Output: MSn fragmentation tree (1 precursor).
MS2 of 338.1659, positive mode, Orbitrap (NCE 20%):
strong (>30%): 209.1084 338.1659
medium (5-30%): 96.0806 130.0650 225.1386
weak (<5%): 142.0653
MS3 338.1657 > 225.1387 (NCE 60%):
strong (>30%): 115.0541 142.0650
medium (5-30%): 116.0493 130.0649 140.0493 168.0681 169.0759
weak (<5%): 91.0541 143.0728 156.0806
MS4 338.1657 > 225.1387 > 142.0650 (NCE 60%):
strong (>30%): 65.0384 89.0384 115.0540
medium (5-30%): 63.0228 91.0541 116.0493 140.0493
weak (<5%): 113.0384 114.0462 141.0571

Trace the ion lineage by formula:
C20H21FN3O+ -(C5H4FNO)-> C15H17N2+ -(C5H9N)-> C10H8N+
{"adduct": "[M+H]+", "formula": "C20H20FN3O", "smiles": "Fc1ccc(OCC2CCN(Cc3ccnc4ccccc34)C2)nc1"}
